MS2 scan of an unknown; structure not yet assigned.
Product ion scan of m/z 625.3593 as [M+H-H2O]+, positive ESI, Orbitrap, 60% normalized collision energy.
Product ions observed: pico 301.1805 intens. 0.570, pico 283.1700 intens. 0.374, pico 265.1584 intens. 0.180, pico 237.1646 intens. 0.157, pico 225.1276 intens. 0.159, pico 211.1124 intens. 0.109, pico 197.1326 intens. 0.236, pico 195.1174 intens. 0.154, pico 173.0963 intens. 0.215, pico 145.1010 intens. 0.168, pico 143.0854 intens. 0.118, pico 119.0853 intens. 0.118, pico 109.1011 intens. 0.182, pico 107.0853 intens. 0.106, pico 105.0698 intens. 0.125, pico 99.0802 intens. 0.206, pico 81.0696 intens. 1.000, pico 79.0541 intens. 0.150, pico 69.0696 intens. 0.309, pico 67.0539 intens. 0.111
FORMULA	C33H54O12
CLASS	Bile acids, alcohols and derivatives
GROUPS	ketone; alcohol; glycoside; steroid-type tetracycle
SMILES	CC(C)(CCC(O)C(C)(O)C1CCC2(O)C3=CC(=O)C4CC(O)C(O)CC4(C)C3CCC12C)OC1OC(CO)C(O)C(O)C1O
REPORTED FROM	Rhaponticum carthamoides, Pfaffia iresinoides
